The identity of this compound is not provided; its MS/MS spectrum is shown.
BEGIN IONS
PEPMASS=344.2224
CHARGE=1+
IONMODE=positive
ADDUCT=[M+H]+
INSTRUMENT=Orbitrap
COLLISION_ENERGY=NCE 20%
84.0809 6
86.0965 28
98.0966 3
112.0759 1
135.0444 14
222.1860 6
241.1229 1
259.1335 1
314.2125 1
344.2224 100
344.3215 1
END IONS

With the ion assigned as [M+H]+, the free molecule has mass 344.2224 - 1.0073 = 343.2151.
5 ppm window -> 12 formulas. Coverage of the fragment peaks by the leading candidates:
C14H29N7OS -0.9 ppm, 100%
C21H29NO3 +1.1 ppm, 100%
C16H30ClN5O +3.6 ppm, 100%
Rather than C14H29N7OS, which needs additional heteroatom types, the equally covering C21H29NO3 is selected (+1.1 ppm, RDBE 8).
Working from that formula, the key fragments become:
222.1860 C14H24NO+, loss of C7H6O2
135.0444 C8H7O2+, loss of C13H23NO
86.0965 C5H12N+, loss of C16H18O3
84.0809 C5H10N+, loss of C16H20O3; tetrahydropyridinium (piperidine type)
Substructure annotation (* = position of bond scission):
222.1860 *C=CCCCCCCC(=O)N1CCCCC1
86.0965 *N1CCCCC1
84.0809 *N1CCCCC1
The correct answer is Piperoleine B, C21H29NO3, SMILES O=C(CCCCCCC=Cc1ccc2c(c1)OCO2)N1CCCCC1.
Which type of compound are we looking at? Organoheterocyclic compounds > Benzodioxoles
From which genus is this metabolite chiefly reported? Piper
